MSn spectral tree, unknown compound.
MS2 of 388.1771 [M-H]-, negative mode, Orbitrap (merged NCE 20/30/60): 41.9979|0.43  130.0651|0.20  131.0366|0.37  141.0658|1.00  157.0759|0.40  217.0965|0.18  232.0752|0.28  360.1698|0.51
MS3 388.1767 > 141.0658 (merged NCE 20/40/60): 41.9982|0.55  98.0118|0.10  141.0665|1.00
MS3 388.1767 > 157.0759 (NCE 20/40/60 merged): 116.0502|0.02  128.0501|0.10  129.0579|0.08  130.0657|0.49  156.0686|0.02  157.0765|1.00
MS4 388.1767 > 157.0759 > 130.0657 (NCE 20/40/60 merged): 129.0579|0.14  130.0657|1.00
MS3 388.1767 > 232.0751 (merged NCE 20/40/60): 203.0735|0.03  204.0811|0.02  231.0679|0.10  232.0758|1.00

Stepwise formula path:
C22H22N5O2- -(C12H13N3O2)-> C10H9N2- -(CHN)-> C9H8N-
Assigned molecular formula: C22H23N5O2. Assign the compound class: Organoheterocyclic compounds > Benzo-1,2,3-triazines. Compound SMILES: CC(C)C(C(=O)NCCc1c[nH]c2ccccc12)n1nnc2ccccc2c1=O. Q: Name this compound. EiM07-17983.
